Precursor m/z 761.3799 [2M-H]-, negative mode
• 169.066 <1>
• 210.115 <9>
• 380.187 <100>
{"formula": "C23H27NO4", "smiles": "C1C(CCC(=O)O)CCCN1C(=O)CCOc1ccccc1-c1ccccc1", "instrument": "Bruker timsTOF Pro 2", "collision_energy": "20 eV", "ccs": "270.2"}
